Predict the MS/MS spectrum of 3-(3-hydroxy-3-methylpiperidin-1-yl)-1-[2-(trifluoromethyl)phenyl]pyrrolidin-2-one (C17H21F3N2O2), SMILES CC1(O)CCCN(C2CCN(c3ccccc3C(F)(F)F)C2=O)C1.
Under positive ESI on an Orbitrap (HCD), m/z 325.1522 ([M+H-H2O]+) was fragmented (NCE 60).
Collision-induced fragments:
STRONG, >30%: 82.065 [C5H8N+] / 97.088 [C6H11N+]
MEDIUM, 5-30%: 96.080 [C6H10N+] / 154.046 [C8H6F2N+] / 208.057 [C11H8F2NO+] / 209.064 [C11H9F2NO+]
WEAK, <5%: 68.049 [C4H6N+] / 108.080 [C7H10N+] / 124.112 [C8H14N+] / 174.052 [C8H7F3N+]
